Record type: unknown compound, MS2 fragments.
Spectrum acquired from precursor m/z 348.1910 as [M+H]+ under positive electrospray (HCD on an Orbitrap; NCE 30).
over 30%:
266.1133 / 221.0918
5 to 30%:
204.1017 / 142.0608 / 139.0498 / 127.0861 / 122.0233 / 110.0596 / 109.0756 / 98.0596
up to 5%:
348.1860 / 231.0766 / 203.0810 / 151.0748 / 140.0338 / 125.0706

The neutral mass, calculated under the [M+H]+ assumption, is 348.1910 - 1.0073 = 347.1837 Da.
Tolerance 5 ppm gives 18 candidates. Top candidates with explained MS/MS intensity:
C16H27F2N3OS -1.6 ppm, 81%
C18H25N3O4 -2.3 ppm, 100%
C11H25N9O2S -4.2 ppm, 98%
m/z 140.0338 -> C6H6NO3+ (from C18H25N3O4); no match within C11H25N9O2S.
Highest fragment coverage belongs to C18H25N3O4, which deviates by -2.3 ppm and has RDBE 8.
Going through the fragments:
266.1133 C12H16N3O4+, loss of C6H10
221.0918 C11H13N2O3+, loss of C7H13NO
204.1017 C12H14NO2+, loss of C6H12N2O2
139.0498 C6H7N2O2+, loss of C12H19NO2
127.0861 C6H11N2O+, loss of C12H15NO3
122.0233 C6H4NO2+, loss of C12H22N2O2
110.0596 C6H8NO+, loss of C12H18N2O3
109.0756 C6H9N2+, loss of C12H17NO4
98.0596 C5H8NO+, loss of C13H18N2O3
Annotated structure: 1-[2-(cyclohexyloxy)pyridine-4-carbonyl]-4-hydroxypiperidine-4-carboxamide (C18H25N3O4), NC(=O)C1(O)CCN(C(=O)c2ccnc(OC3CCCCC3)c2)CC1
